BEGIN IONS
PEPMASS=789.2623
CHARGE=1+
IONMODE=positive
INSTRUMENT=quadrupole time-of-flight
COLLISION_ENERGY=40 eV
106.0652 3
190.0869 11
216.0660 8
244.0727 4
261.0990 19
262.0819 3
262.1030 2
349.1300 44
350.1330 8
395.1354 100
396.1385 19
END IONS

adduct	[2M+H]+
formula	C20H18N4O5
precursor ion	C40H37N8O10+
groups	carboxylic acid, amide, benzene ring
smiles	Cc1c(C(=O)NC(C(=O)O)c2ccccc2)nnn1-c1ccc2c(c1)OCCO2
